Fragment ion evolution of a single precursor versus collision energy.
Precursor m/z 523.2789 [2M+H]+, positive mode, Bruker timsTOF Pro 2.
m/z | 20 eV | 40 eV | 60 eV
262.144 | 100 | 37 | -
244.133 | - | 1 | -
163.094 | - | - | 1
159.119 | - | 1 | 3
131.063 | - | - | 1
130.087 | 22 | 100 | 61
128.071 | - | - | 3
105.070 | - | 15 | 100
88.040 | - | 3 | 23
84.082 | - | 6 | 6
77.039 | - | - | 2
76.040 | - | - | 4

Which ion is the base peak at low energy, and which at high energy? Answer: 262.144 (C15H20NO3+) and 105.070 (C8H9+), respectively.
fragments	262.144 C15H20NO3+, 130.087 C6H12NO2+, 105.070 C8H9+, 88.040 C3H6NO2+
formula	C15H19NO3
smiles	Cc1ccc(CC(=O)N(CC(=O)O)C2CCC2)cc1
